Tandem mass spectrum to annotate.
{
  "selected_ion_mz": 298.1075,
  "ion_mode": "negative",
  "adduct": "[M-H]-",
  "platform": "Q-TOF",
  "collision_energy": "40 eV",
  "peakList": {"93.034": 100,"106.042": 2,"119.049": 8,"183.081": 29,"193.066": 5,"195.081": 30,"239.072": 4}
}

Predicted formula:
C17H17NO4
Q: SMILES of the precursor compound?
CC(=O)NC(Cc1cccc(Oc2ccccc2)c1)C(=O)O
